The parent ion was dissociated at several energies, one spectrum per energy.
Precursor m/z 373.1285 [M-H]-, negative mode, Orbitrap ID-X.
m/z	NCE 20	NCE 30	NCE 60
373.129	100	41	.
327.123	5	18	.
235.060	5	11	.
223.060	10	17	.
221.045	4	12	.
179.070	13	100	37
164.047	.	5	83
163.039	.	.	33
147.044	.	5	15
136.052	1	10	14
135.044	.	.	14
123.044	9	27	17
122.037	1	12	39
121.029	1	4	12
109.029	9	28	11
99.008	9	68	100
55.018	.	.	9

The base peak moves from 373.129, C20H21O7-, at the lowest energy to 99.008, C4H3O3-, at the highest.
fragments: 327.123 C19H19O5-, 235.060 C12H11O5-, 223.060 C11H11O5-, 221.045 C11H9O5-, 179.070 C10H11O3-, 164.047 C9H8O3-, 163.039 C9H7O3-, 147.044 C9H7O2-
formula: C20H22O7
smiles: c1cc(O)c(OC)cc1CC1(O)C(=O)OCC1Cc1ccc(O)c(OC)c1
